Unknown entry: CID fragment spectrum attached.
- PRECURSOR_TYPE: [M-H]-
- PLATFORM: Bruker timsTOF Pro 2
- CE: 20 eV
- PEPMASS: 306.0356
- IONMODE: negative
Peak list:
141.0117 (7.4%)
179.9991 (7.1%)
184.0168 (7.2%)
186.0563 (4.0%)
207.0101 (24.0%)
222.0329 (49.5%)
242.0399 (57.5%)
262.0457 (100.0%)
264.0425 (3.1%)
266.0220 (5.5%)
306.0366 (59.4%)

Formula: C12H12ClF2NO4
Rdbe: 6
Groups: carboxylic acid, amide, methoxy, benzene ring, aryl chloride
Smiles: COc1cc(C(=O)NC(CC(F)F)C(=O)O)ccc1Cl
